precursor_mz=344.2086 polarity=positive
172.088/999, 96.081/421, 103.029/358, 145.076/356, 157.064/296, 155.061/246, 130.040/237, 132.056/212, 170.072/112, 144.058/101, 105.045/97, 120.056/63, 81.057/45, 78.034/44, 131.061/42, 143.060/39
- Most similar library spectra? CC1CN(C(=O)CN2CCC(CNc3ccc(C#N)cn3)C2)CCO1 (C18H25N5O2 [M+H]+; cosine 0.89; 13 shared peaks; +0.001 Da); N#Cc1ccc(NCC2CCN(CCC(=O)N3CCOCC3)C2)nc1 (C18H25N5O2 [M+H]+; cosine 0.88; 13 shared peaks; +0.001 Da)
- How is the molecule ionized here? [M+H]+
- Possible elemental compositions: C12H31Cl2N7 (-1.4 ppm), C18H25N5O2 (+1.5 ppm), C18H33NOS2 (+2.8 ppm), C15H31F2NO3S (+6.0 ppm), C10H26FN7O5 (+9.8 ppm); 29 CHNOPSFCl formulas within 10 ppm
- Molecular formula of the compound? C18H25N5O2
- Which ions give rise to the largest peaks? 172.088 C10H10N3+, 155.061 C10H7N2+, 145.076 C9H9N2+, 103.029 C6H3N2+, 96.081 C6H10N+
- Structure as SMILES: N#Cc1cccnc1NCC1CCN(CCC(=O)N2CCOCC2)C1
- Instrument: Bruker timsTOF Pro 2
- Which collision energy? 60 eV
- CCS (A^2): 180.5
